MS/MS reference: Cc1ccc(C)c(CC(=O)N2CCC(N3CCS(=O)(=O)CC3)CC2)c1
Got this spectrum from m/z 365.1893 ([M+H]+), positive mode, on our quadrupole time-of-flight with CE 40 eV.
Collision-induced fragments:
weak (below 5%): 91.055, 219.117, 230.153
medium (5-30%): 160.113
strong (above 30% of base peak): 119.086, 84.081
